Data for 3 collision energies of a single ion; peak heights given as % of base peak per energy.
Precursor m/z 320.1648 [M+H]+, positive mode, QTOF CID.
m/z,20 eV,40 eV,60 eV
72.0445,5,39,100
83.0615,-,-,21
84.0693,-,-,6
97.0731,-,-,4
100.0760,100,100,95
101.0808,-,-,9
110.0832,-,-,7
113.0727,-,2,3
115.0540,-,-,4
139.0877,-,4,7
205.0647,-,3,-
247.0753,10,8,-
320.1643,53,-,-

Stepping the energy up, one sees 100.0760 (C5H10NO+) lose its lead to 72.0445 (C3H6NO+).
Q: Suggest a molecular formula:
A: C13H25N3O4S
Q: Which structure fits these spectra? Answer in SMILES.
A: CCN(CC)C(=O)NC1CS(=O)(=O)CC1N1CCOCC1
Q: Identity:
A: 3,3-diethyl-1-[4-(morpholin-4-yl)-1,1-dioxo-1lambda6-thiolan-3-yl]urea
